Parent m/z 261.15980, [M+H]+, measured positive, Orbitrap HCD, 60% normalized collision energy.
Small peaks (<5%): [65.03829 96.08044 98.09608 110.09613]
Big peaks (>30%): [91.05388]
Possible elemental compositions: C15H20N2O2 (+0.2 ppm), C8H20N8S (-2.5 ppm), C10H21ClN6 (+3.5 ppm), C12H21FN2O3 (-4.2 ppm)
What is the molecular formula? C15H20N2O2
Formula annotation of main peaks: 110.09613 C7H12N+; 96.08044 C6H10N+; 91.05388 C7H7+
Does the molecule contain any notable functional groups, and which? secondary amine; carbamate; benzene ring; pyrrolidine
What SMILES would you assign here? CC1CN(C(=O)OCc2ccccc2)C12CCNC2
